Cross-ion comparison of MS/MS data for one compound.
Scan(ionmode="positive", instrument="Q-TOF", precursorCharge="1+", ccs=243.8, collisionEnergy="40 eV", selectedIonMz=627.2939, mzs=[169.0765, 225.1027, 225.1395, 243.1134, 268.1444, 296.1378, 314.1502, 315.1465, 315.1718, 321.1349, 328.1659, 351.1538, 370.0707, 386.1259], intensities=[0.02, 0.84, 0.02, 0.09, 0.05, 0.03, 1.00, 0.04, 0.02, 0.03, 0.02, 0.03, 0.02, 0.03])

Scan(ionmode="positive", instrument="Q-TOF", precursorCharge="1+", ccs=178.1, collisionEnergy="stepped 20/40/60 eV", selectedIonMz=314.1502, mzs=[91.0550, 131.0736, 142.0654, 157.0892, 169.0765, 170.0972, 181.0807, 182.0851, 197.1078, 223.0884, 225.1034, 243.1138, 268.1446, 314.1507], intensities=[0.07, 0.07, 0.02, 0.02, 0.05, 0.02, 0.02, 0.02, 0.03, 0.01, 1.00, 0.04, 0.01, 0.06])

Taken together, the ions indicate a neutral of 313.1433 from 627.2939 as [2M+H]+; 313.1429 from 314.1502 as [M+H]+.
FORMULA	C17H19N3O3
FRAGMENTS	from the [M+H]+ precursor, 225.1034 C14H13N2O+, 169.0765 C11H9N2+, 91.0550 C7H7+
SMILES	Cc1ccc(-n2nc(C(=O)NC(C)C(=O)O)c3c2CCC3)cc1
